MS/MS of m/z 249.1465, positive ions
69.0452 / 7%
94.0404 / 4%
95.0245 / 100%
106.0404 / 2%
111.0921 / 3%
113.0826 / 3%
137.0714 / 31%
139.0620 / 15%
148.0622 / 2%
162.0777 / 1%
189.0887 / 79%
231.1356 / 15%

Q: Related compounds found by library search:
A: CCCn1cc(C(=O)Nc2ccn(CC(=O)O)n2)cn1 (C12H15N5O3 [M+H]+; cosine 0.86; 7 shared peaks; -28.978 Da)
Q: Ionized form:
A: [M+H]+
Q: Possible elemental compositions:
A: C13H19F3O (+1.7 ppm), C8H17FN6O2 (-1.9 ppm), C11H16N6O (+2.7 ppm), C9H21N4O2P (-4.0 ppm), C11H24N2S2 (+4.6 ppm); 11 CHNOPSFCl formulas within 10 ppm
Q: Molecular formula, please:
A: C11H16N6O
Q: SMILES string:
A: CCCn1cc(C(=O)Nc2nc(C)n(C)n2)cn1
Q: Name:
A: N-(1,5-dimethyl-1H-1,2,4-triazol-3-yl)-1-propyl-1H-pyrazole-4-carboxamide
Q: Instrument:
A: Bruker timsTOF Pro 2
Q: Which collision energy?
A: 40 eV
Q: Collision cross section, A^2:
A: 161.4
